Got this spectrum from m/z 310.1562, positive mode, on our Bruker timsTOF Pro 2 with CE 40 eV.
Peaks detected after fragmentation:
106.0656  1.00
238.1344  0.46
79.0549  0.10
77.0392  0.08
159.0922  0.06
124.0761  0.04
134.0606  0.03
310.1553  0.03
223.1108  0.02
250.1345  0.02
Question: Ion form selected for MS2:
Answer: [M+H]+
Question: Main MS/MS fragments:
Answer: 238.1344 C15H16N3+, 159.0922 C10H11N2+, 134.0606 C8H8NO+, 106.0656 C7H8N+, 79.0549 C6H7+, 77.0392 C6H5+
Question: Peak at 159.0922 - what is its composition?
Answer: C10H11N2+
Question: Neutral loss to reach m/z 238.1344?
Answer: C3H4O2
Question: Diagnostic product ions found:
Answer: 77.0392 = phenyl
Question: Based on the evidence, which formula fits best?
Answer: C18H19N3O2
Question: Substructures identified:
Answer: amide, lactam, benzene ring, pyridine
Question: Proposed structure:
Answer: Cc1cnc(C(=O)N2CCC(=O)N(C)c3ccccc32)cc1C
